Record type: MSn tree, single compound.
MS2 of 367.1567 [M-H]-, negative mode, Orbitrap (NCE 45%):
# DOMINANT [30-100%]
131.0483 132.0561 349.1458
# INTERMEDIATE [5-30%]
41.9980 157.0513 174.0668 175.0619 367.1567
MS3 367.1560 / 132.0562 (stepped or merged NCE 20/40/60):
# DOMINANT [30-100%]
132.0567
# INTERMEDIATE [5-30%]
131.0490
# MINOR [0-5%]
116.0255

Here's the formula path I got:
C23H19N4O-, minus C16H13NO gives C7H6N3-
Formula	C23H20N4O
Smiles	Cc1nc2nccc(C(=O)N3CCc4ccccc4C3c3ccccc3)c2[nH]1
